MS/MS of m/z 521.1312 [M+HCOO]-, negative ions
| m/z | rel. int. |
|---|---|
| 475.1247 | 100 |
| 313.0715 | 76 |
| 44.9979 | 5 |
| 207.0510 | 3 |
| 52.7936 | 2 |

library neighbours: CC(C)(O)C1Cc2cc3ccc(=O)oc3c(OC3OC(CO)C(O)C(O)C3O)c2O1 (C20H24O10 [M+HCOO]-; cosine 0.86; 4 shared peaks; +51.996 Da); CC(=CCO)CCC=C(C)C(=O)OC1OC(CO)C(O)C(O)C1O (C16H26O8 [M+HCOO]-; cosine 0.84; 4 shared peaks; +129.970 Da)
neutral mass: 476.1319
formula: C23H24O11
class: Phenylpropanoids and polyketides > Flavonoids
np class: Shikimates and Phenylpropanoids / Flavonoids / Flavones
smiles: COc1ccc(-c2cc(=O)c3c(O)c(OC)c(OC4OC(CO)C(O)C(O)C4O)cc3o2)cc1
name: linaroside
reported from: Linaria sessilis, Linaria kokanica and 2 more
instrument: Orbitrap ID-X
collision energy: 15% (normalized)
